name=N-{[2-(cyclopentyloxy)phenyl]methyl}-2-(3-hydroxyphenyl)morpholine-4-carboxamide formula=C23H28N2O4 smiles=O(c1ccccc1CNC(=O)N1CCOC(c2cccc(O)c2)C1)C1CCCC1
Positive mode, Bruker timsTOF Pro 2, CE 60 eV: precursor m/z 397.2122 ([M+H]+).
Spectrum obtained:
|| Product m/z || intensity ||
|| 77.039 || 21 ||
|| 79.055 || 13 ||
|| 91.055 || 9 ||
|| 107.050 || 100 ||
|| 117.071 || 3 ||
|| 119.050 || 3 ||
|| 121.065 || 4 ||
|| 127.055 || 3 ||
|| 133.053 || 3 ||
|| 134.061 || 3 ||
|| 135.068 || 9 ||
|| 136.076 || 5 ||
|| 144.045 || 5 ||
|| 145.065 || 2 ||
|| 147.068 || 3 ||
|| 162.092 || 3 ||
|| 180.103 || 8 ||
